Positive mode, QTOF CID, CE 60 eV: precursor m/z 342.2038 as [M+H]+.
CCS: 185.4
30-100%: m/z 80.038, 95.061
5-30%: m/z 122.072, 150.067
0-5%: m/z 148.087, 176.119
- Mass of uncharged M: 341.1964
- Determine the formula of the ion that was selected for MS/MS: C17H24N7O+
- Which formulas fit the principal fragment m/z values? 150.067 C7H8N3O+; 122.072 C6H8N3+; 80.038 C4H4N2+
- Seeing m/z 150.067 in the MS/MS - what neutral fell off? C10H16N4
- Elemental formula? C17H23N7O
- Compute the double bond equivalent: 10
- SMILES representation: CN(C)c1cnc(C(=O)N2CCCC(c3nnc4n3CCC4)C2)cn1
